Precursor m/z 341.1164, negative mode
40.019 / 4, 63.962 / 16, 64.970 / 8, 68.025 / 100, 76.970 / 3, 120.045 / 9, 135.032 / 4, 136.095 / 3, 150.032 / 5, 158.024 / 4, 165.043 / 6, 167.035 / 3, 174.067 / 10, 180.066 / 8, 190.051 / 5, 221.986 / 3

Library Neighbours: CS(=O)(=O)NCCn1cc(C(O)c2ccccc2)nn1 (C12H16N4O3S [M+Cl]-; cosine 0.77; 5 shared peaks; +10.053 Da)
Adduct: [M-H]-
Formula: C15H22N2O5S
Instrument: Orbitrap ID-X
Collision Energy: 60% (normalized)
